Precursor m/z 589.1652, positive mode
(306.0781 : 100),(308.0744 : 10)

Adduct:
[2M+Na]+
Proposed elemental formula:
C13H17NO4S
What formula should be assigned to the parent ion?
C26H34N2NaO8S2+
Instrument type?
Bruker timsTOF Pro 2
CE:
20 eV
CCS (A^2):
241.4
